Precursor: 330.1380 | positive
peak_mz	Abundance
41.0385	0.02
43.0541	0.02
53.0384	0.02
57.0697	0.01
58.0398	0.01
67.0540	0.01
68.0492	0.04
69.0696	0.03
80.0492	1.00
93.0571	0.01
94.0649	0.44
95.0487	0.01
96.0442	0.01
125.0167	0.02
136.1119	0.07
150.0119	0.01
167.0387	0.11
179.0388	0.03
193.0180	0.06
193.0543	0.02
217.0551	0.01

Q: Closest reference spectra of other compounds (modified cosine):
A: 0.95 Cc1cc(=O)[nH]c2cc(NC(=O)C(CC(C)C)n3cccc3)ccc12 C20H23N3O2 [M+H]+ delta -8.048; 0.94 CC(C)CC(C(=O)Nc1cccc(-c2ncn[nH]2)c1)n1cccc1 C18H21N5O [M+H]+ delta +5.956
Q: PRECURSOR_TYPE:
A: [M+H]+
Q: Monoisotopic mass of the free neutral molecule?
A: 329.1310
Q: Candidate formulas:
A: C12H24FNO6S (-0.3 ppm), C16H19N5OS (-0.9 ppm), C16H25ClNO2P (-1.3 ppm), C11H22F2N3O4P (-2.7 ppm), C11H19F4N5S (+3.0 ppm); 21 CHNOPSFCl formulas within 5 ppm
Q: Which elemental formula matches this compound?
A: C16H19N5OS
Q: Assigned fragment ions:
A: 193.0180 C7H5N4OS+; 179.0388 C7H7N4S+; 167.0387 C6H7N4S+; 136.1119 C9H14N+; 94.0649 C6H8N+; 80.0492 C5H6N+; 68.0492 C4H6N+
Q: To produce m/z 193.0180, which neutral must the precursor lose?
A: C9H15N
Q: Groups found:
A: amide; thiophene
Q: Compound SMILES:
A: CC(C)CC(C(=O)Nc1n[nH]c(-c2cccs2)n1)n1cccc1
Q: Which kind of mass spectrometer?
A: Orbitrap ID-X
Q: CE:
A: NCE 60%
